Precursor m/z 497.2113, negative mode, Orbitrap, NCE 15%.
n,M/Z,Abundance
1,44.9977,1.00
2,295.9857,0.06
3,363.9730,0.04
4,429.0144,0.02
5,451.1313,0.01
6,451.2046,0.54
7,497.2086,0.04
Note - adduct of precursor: [M+HCOO]-. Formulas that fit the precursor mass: C21H39Cl2N2O2P (+1.1 ppm), C24H26F2N6O (-1.1 ppm), C23H39ClF2S2 (-4.2 ppm); 84 CHNOPSFCl formulas within 5 ppm. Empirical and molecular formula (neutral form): C24H26F2N6O. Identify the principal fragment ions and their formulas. 451.2046 C24H25F2N6O-. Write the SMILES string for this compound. CC(NC(=O)CCc1ccc(F)c(F)c1)c1cncc(N2CCN(c3ccccn3)CC2)n1.
